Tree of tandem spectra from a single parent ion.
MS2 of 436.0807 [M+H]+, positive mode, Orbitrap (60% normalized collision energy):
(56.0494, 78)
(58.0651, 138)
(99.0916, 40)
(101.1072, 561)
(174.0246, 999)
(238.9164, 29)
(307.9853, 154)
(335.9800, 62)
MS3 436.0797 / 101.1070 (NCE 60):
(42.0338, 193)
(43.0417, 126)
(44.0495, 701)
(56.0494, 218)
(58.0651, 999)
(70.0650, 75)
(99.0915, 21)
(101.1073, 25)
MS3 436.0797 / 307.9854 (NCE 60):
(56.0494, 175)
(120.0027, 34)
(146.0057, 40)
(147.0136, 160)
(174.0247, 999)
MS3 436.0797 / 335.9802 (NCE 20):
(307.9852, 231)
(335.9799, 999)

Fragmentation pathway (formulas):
C18H23BrN5OS+, minus C13H10BrN3OS gives C5H13N2+
C18H23BrN5OS+, minus C6H12N2O gives C12H11BrN3S+
C18H23BrN5OS+, minus C5H12N2 gives C13H11BrN3OS+
formula: C18H22BrN5OS
smiles: CCc1nc2sc(C(c3cccc(Br)c3)N3CCN(C)CC3)c(O)n2n1
